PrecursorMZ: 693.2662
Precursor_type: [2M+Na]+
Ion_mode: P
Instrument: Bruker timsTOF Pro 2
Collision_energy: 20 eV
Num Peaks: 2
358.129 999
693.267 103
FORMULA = C18H17N5O2
